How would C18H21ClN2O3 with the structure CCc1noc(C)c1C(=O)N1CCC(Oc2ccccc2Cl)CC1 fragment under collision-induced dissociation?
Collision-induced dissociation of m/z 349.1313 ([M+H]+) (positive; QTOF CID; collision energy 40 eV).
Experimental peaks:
m/z 68.014|0.396(C3H2NO+) 84.081|0.061(C5H10N+) 96.045|1.000(C5H6NO+) 138.055|0.556(C7H8NO2+) 212.083|0.023(C11H15ClNO+) 221.129|0.027(C12H17N2O2+)
CCS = 182.1
